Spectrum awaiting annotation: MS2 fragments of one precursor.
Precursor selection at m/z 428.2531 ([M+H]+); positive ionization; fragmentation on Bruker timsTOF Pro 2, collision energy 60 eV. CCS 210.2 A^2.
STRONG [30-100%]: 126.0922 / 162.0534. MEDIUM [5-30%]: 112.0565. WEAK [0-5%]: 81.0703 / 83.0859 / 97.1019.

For [M+H]+ the neutral molecule weighs 428.2531 - 1.0073 = 427.2458.
Of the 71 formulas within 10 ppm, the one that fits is C22H32F3N3O2 (+2.7 ppm, RDBE 7).
Reading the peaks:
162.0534 C7H7F3N+, loss of C15H26N2O2
126.0922 C7H12NO+, loss of C15H21F3N2O
83.0859 C6H11+, loss of C16H22F3N3O2
The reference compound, Cn1ccc(C(NC(=O)C2CCC(NC(=O)CC3CCCCC3)CC2)C(F)(F)F)c1, has the formula C22H32F3N3O2.
